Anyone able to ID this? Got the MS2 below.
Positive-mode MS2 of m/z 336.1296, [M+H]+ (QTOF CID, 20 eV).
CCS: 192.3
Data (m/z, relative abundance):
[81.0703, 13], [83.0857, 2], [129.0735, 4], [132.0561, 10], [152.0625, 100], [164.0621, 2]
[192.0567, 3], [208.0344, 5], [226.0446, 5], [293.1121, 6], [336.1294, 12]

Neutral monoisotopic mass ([M+H]+): 336.1296 - 1.0073 = 335.1223 Da
For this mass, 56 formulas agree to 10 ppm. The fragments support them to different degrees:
C15H18FN5OS +2.1 ppm, 100%
C13H23FN3O2PS -2.8 ppm, 98%
C18H17N5S +5.5 ppm, 100%
C15H18FN5OS and C18H17N5S explain the fragments about equally well. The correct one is C15H18FN5OS (+2.1 ppm, RDBE 9).
Which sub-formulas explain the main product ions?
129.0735 C7H13S+, loss of C8H6FN5O
81.0703 C6H9+, loss of C9H10FN5OS
Cleavage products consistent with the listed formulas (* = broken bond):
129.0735 *CSCC1CCCC1
81.0703 *CC1CCCC1
Pretty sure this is O=C(CSCC1CCCC1)Nc1cc(-n2cnnn2)ccc1F - formula checks out as C15H18FN5OS.
